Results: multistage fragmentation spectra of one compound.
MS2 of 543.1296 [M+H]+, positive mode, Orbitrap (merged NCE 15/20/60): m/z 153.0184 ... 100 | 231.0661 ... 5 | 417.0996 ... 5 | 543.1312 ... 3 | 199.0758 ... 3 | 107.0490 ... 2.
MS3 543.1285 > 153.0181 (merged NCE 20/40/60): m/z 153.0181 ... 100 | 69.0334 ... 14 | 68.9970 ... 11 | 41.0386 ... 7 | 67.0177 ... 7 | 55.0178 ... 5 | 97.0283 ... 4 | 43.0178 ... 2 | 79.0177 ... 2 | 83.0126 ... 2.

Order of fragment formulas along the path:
C30H23O10+ -(C23H18O6)-> C7H5O4+
1. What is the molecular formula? C30H22O10
2. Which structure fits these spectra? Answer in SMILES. O=C1c2c(O)cc(O)cc2OC(c2ccc(O)cc2)C1C1C(=O)c2c(O)cc(O)cc2OC1c1ccc(O)cc1
3. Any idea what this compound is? Chamaejasmine
4. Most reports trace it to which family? Thymelaeaceae
